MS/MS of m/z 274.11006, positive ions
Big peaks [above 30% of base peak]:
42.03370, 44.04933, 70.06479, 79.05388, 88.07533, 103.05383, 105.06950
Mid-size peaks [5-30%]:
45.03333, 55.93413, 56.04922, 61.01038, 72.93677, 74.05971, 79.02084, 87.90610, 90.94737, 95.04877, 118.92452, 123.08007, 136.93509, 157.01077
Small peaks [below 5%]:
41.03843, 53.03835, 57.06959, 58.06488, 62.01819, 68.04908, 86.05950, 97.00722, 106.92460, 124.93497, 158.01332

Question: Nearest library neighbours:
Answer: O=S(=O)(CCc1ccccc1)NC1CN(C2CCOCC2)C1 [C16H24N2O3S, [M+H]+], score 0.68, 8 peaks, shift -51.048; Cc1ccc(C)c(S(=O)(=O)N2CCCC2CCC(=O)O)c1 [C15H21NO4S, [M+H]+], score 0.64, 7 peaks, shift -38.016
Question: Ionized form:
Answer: [M+H]+
Question: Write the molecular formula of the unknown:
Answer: C12H19NO4S
Question: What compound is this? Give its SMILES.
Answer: Cc1ccc(S(=O)(=O)N(CCO)CCO)c(C)c1
Question: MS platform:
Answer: Orbitrap ID-X
Question: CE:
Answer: 60% (normalized)
